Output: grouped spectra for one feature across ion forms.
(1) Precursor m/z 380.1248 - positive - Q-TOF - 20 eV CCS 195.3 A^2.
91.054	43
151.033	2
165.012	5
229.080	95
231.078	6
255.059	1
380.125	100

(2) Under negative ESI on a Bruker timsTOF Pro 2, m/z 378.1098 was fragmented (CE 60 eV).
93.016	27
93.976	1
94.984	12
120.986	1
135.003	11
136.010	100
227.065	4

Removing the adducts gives 379.1175 from 380.1248 as [M+H]+; 379.1171 from 378.1098 as [M-H]-.
FORMULA: C18H19F2N3O2S
FRAGMENTS: from the [M+H]+ precursor, 229.080 C13H13N2S+, 91.054 C7H7+
SMILES: Cc1nn(Cc2ccccc2)c2sc(C(=O)NCCC(O)C(F)F)cc12
